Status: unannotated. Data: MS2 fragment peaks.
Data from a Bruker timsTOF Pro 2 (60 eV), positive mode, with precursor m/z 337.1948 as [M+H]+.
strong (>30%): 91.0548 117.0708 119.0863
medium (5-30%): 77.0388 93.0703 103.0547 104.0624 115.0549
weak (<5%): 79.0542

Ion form [M+H]+; neutral M computed as 337.1948 - 1.0073 = 336.1875.
Formula: C18H28N2O2S, +1.1 ppm, RDBE 6 (one of 31 candidates at 10 ppm).
The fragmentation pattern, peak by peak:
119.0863 C9H11+, loss of C9H18N2O2S
117.0708 C9H9+, loss of C9H20N2O2S
104.0624 C8H8+, loss of C10H21N2O2S
103.0547 C8H7+, loss of C10H22N2O2S
93.0703 C7H9+, loss of C11H20N2O2S
91.0548 C7H7+, loss of C11H22N2O2S; benzyl/tropylium
77.0388 C6H5+, loss of C12H24N2O2S; phenyl
Pieces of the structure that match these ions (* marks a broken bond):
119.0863 *CCc1ccc(C)cc1
117.0708 *CCc1ccc(C)cc1
104.0624 *Cc1ccc(C)cc1
103.0547 *Cc1ccc(C)cc1
Output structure Cc1ccc(CCN2CCC(N3CCS(=O)(=O)CC3)CC2)cc1, formula C18H28N2O2S.
